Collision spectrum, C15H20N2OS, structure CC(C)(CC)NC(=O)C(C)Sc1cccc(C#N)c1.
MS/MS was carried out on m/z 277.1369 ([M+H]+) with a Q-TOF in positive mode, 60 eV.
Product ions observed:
> 30 %:
134.006 [C7H4NS+]
5–30 %:
90.034,106.996 [C6H3S+],91.055,128.051,116.050,129.056,160.022 [C9H6NS+],101.039,135.028 [C8H7S+],162.038 [C9H8NS+]
≤ 5 %:
130.065,75.023 [C6H3+],77.040 [C6H5+],78.047 [C6H6+],102.032 [C7H4N+],132.999 [C7H3NS+]
